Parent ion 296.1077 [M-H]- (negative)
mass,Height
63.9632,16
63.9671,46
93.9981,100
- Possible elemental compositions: C13H19N3O3S (+0.9 ppm), C10H20FN3O4S (-3.0 ppm), C9H15N9OS (+9.9 ppm); 33 CHNOPSFCl formulas within 10 ppm
- Assigned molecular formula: C13H19N3O3S
- Proposed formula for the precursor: C13H18N3O3S-
- Major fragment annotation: 93.9981 CH4NO2S-, 63.9632 O2S-
- Compound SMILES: CS(=O)(=O)NCC1CCCCN1C(=O)c1ccccn1
- What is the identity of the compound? N-{[1-(pyridine-2-carbonyl)piperidin-2-yl]methyl}methanesulfonamide
- MS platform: Bruker timsTOF Pro 2
- Collision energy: 60 eV
- Collision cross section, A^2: 169.3
